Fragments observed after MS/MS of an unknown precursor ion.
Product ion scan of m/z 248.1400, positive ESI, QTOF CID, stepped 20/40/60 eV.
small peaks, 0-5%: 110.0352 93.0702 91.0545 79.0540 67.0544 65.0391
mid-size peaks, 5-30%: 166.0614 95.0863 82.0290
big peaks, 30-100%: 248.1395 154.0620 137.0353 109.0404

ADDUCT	[M+H-H2O]+
NEUTRAL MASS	265.1426
PRECURSOR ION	C13H18N3O2+
FRAGMENTS	154.0620 C6H8N3O2+, 137.0353 C6H5N2O2+, 109.0404 C5H5N2O+
FORMULA	C13H19N3O3
RDBE	6
GROUPS	amide; alcohol; methoxy; pyrimidine
SMILES	COc1cnc(C(=O)NCC2CCCCC2O)nc1
